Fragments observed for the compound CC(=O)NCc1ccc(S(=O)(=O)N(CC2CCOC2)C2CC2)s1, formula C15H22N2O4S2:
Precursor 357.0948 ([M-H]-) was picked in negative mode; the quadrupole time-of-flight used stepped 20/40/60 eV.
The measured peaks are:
mz,intensity,formula
63.964,10,O2S-
80.981,4,C4HS-
92.983,4,
145.950,9,C4H2O2S2-
152.018,88,C7H6NOS-
204.069,100,C8H14NO3S-
286.057,71,C12H16NO3S2-
357.096,29,C15H21N2O4S2-
CCS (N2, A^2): 181.8
